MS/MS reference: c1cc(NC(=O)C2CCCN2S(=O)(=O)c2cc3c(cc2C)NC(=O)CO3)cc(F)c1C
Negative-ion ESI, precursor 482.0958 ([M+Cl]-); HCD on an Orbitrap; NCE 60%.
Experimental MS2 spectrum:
446.116 3
321.055 5
226.017 39
225.010 4
221.109 13
194.045 3
177.042 59
176.035 7
164.034 4
162.055 56
161.047 100
148.040 4
134.060 10
124.056 5
123.032 4
120.045 17
113.020 4
95.037 8
82.029 10
